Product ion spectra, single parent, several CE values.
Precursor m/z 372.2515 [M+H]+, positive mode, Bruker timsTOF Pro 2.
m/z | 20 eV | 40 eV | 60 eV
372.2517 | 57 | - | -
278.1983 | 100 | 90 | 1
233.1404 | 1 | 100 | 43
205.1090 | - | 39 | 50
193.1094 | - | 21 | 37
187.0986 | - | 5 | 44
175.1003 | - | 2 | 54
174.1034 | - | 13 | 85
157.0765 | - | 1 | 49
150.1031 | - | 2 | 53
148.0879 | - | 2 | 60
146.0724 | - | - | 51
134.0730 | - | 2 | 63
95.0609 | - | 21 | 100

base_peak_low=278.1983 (C14H24N5O+); base_peak_high=95.0609 (C5H7N2+)
{"fragments": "278.1983 C14H24N5O+, 233.1404 C12H17N4O+, 205.1090 C10H13N4O+, 193.1094 C9H13N4O+, 187.0986 C10H11N4+, 175.1003 C9H11N4+, 174.1034 C10H12N3+, 157.0765 C10H9N2+", "formula": "C19H29N7O", "smiles": "Cc1n[nH]cc1CN(C)C(=O)c1nc(C)c(C)c(N2CCC(N(C)C)C2)n1"}
